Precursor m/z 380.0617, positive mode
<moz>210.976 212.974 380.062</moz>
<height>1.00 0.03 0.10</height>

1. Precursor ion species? [M+H]+
2. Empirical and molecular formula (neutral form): C16H18BrN3O3
3. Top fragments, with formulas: 210.976 C9H8BrO+
4. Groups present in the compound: amide; alcohol; benzene ring; pyrrolidine; aryl bromide
5. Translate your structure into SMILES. Cc1cc(C)c(Br)c(C(=O)N2CC(O)CC2c2nc(C)no2)c1
6. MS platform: Bruker timsTOF Pro 2
7. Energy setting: 20 eV
